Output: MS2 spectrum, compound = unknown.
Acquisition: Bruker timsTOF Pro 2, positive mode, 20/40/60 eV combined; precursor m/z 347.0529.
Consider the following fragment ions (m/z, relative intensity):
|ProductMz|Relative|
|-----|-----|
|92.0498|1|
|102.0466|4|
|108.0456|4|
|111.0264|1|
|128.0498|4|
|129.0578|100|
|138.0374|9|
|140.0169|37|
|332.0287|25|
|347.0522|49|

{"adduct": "[M+H]+", "formula": "C16H14N2O3S2", "smiles": "CS(=O)c1ccc(NS(=O)(=O)c2ccc3ncccc3c2)cc1"}
